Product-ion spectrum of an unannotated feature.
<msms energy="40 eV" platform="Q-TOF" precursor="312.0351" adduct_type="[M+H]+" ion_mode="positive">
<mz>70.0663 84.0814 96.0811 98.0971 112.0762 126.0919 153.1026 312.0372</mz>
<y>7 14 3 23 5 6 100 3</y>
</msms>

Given [M+H]+, one obtains M = 312.0351 - 1.0073 = 311.0278 Da.
Allowing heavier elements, C12H14BrN3O2 fits at +2.8 ppm (RDBE 7).
My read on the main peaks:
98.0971 C6H12N+, loss of C6H3BrN2O2
84.0814 C5H10N+, loss of C7H5BrN2O2; tetrahydropyridinium (piperidine type)
70.0663 C4H8N+, loss of C8H7BrN2O2
Fragments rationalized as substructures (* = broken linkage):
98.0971 *C1CCCN(C)C1
Formula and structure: C12H14BrN3O2; CN1CCCC(c2nc(-c3ccc(Br)o3)no2)C1
